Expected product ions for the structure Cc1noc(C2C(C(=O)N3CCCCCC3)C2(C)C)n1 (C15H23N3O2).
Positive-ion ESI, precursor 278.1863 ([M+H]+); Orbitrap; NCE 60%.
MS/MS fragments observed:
+++ (> 30 %) at m/z 67.0539 [C5H7+]; 83.0236 [C3H3N2O+]; 95.0487 [C6H7O+]; 100.1117 [C6H14N+].
++ (5–30 %) at m/z 55.0540 [C4H7+]; 65.0383 [C5H5+]; 123.0437; 151.0861 [C8H11N2O+].
